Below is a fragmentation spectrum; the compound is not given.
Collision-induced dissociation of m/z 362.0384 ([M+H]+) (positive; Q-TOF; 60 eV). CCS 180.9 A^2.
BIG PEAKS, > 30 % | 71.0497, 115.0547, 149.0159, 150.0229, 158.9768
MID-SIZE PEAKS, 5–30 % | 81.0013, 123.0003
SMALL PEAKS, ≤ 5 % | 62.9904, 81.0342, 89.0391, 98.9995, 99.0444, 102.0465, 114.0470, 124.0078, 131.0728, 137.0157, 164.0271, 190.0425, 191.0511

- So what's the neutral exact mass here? 361.0306
- What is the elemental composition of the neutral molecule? C15H17Cl2NO3S
- Degree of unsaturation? 7
- Predicted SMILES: CS(=O)(=O)C1(C(=O)NC2CC2c2ccc(Cl)cc2Cl)CCC1
